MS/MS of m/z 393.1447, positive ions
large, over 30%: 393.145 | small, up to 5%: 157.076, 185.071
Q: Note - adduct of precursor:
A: [M+H]+
Q: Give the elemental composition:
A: C22H20N2O5
Q: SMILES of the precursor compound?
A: c1cc(NC(=O)COc2cc(O)c3c(c2)OC(C)(C)CC3=O)c2cccnc2c1
Q: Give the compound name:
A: 2-[(5-hydroxy-2,2-dimethyl-4-oxo-3,4-dihydro-2H-chromen-7-yl)oxy]-N-(5-quinolinyl)acetamide
Q: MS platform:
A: Orbitrap ID-X
Q: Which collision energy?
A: 20% (normalized)
